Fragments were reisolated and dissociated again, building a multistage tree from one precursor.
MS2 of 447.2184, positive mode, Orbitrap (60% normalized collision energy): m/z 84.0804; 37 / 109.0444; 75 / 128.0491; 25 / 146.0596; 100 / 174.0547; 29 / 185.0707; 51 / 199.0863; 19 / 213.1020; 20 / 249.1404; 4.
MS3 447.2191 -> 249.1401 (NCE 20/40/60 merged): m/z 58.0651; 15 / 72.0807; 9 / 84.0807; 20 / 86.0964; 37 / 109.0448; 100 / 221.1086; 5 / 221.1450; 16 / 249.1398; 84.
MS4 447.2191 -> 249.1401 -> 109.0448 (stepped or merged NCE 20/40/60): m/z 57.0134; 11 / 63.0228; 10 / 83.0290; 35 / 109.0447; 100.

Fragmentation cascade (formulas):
C26H28FN4O2+ -(C12H10N2O)-> C14H18FN2O+ -(C7H12N2O)-> C7H6F+
ADDUCT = [M+H]+
FORMULA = C26H27FN4O2
NAME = 1-[(4-FLUOROPHENYL)METHYL]-3-[4-(ISOQUINOLINE-1-CARBONYL)-1,4-DIAZEPAN-1-YL]PYRROLIDIN-2-ONE
SMILES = O=C(c1nccc2ccccc12)N1CCCN(C2CCN(Cc3ccc(F)cc3)C2=O)CC1
